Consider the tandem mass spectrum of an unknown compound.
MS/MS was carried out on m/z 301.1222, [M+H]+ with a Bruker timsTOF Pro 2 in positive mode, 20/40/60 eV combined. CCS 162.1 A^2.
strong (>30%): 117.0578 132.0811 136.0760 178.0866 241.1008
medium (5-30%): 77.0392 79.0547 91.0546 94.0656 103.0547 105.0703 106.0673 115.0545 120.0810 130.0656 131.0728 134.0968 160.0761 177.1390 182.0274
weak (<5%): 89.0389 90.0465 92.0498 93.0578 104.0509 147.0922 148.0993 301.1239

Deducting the [M+H]+ adduct from the precursor gives 301.1222 - 1.0073 = 300.1149 Da.
44 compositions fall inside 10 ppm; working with C13H20N2O4S (+1.8 ppm; RDBE 5).
The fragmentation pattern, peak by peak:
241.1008 C11H17N2O2S+, loss of acetic acid (C2H4O2)
178.0866 C10H12NO2+, loss of C3H9NO2S
160.0761 C10H10NO+, loss of C3H11NO3S
136.0760 C8H10NO+, loss of C5H11NO3S
132.0811 C9H10N+, loss of C4H11NO4S
117.0578 C8H7N+, loss of C5H14NO4S
115.0545 C9H7+, loss of C4H14N2O4S
Likely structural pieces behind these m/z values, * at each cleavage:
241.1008 *C(C)c1ccc(NS(=O)(=O)N(C)CC)cc1
178.0866 *Nc1ccc(C(C)CC(=O)O)cc1
160.0761 *Nc1ccc(C(C)CC(*)=O)cc1
132.0811 *CC(C)c1ccc(N*)cc1
Formula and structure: C13H20N2O4S; CCN(C)S(=O)(=O)Nc1ccc(C(C)CC(=O)O)cc1
